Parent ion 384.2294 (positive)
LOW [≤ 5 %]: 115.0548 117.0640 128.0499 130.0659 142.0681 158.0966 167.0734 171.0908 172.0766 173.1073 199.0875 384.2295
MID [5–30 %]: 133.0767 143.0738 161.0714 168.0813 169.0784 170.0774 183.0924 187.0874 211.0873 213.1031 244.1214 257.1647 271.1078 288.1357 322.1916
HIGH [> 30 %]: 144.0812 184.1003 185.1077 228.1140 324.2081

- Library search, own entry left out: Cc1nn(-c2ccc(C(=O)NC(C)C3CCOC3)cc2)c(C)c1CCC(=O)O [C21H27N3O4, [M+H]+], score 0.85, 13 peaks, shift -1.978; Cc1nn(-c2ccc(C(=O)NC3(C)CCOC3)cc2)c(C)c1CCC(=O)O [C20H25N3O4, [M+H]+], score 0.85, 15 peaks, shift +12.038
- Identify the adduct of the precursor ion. [M+H]+
- Neutral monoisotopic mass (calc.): 383.2209
- Formulas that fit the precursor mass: C16H35Cl2N5O (+0.7 ppm), C22H29N3O3 (+3.2 ppm), C17H27F2N7O (-6.2 ppm); 46 CHNOPSFCl formulas within 10 ppm
- Formula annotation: C22H29N3O3
- Ion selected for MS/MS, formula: C22H30N3O3+
- Major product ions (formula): 324.2081 C20H26N3O+, 228.1140 C13H14N3O+, 185.1077 C12H13N2+
- What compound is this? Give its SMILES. Cc1nn(-c2ccc(C(=O)NC3CCCC3(C)C)cc2)c(C)c1CCC(=O)O
- Which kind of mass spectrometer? Bruker timsTOF Pro 2
- Which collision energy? 60 eV
- Collision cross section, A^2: 208.7
